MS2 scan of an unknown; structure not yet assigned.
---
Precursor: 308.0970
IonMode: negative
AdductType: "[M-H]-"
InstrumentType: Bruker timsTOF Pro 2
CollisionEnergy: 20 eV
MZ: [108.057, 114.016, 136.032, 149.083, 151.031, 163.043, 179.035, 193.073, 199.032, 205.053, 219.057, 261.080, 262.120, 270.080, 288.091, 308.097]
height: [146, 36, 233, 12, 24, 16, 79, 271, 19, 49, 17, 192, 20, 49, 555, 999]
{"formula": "C13H13F2N5O2", "smiles": "c1(C(=O)NCC2CCC(c3ncn[nH]3)O2)ncc(F)cc1F", "name": "3,5-difluoro-N-{[(2R,5S)-5-(1H-1,2,4-triazol-5-yl)oxolan-2-yl]methyl}pyridine-2-carboxamide"}
